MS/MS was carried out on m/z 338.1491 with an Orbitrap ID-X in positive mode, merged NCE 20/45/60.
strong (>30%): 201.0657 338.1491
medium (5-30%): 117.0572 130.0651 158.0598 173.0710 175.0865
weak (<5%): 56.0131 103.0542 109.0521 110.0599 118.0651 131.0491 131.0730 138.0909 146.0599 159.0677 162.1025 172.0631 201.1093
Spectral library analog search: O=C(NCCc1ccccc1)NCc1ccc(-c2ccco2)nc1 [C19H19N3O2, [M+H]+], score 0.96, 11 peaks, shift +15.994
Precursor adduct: [M+H]+
Neutral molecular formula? C19H19N3O3
Annotated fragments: 201.0657 C11H9N2O2+; 173.0710 C10H9N2O+; 158.0598 C10H8NO+; 130.0651 C9H8N+; 117.0572 C8H7N+
Which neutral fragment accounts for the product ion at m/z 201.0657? C8H11NO
Translate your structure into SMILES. CCOc1ccccc1NC(=O)NCc1ccc(-c2ccco2)nc1
